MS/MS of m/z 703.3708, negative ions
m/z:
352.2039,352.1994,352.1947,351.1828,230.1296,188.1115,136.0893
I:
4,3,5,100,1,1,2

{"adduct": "[2M-H]-", "formula": "C20H24N4O2", "fragments": "351.1828 C20H23N4O2-", "rdbe": "11", "smiles": "Cn1nc2c(c1NC(=O)C1CCN(C(=O)c3ccccc3)CC1)CCC2", "instrument": "Bruker timsTOF Pro 2", "collision_energy": "20/40/60 eV combined", "ccs": "271.1"}
